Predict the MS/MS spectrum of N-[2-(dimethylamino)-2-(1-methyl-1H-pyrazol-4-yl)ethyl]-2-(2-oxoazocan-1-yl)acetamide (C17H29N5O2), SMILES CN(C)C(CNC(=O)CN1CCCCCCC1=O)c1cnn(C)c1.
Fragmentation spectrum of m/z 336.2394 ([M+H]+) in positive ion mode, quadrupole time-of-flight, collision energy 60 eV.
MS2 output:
70.066,52 <C4H8N+>|79.055,30 <C6H7+>|81.071,87 <C6H9+>|83.086,57 <C6H11+>|84.082,46 <C5H10N+>|95.086,57 <C7H11+>|96.081,244 <C6H10N+>|99.081,39 <C6H11O+>|112.113,1000 <C7H14N+>|140.108,418 <C8H14NO+>
